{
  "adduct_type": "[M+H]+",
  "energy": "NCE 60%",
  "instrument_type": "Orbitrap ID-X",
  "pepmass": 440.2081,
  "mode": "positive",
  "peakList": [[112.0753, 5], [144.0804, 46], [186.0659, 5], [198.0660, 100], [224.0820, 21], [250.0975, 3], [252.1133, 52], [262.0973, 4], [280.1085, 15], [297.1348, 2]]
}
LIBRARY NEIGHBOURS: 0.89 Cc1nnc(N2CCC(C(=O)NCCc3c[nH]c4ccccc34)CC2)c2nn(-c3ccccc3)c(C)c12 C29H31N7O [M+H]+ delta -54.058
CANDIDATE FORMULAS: C26H25N5O2 (0.0 ppm), C20H30ClF4N3O (-1.2 ppm), C21H28F3N5S (-2.1 ppm), C23H31F2NO3S (+3.5 ppm), C22H33NO6S (-4.6 ppm); 65 CHNOPSFCl formulas within 5 ppm
FORMULA: C26H25N5O2
FRAGMENTS: 252.1133 C15H14N3O+; 198.0660 C11H8N3O+; 144.0804 C10H10N+
SMILES: O=C(NCCc1c[nH]c2ccccc12)C1CCN(c2ncnc3c2oc2ccccc23)CC1
